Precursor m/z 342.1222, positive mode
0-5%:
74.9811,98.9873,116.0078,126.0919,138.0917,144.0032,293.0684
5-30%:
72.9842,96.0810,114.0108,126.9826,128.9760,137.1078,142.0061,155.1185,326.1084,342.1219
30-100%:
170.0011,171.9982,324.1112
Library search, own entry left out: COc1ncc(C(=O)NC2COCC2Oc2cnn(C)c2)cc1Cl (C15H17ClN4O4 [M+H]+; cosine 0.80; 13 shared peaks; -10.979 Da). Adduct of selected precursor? [M+H]+. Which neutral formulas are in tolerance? C15H20ClN3O4 (+2.0 ppm), C13H22ClF2N3OS (+2.7 ppm), C9H21ClN7O3P (+5.0 ppm), C13H19ClF3N3O2 (+9.2 ppm), C19H20NO3P (-9.3 ppm); 63 CHNOPSFCl formulas within 10 ppm. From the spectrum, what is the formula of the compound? C15H20ClN3O4. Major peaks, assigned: 324.1112 C15H19ClN3O3+; 170.0011 C7H5ClNO2+; 155.1185 C8H15N2O+; 142.0061 C6H5ClNO+; 137.1078 C8H13N2+; 126.9826 C5H2ClNO+; 114.0108 C5H5ClN+; 96.0810 C6H10N+. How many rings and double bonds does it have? 7. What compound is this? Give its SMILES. C(=O)(CC1(O)CCCN(C(=O)c2cnc(OC)c(Cl)c2)C1)NC. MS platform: Bruker timsTOF Pro 2. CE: 20/40/60 eV combined. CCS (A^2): 179.2.
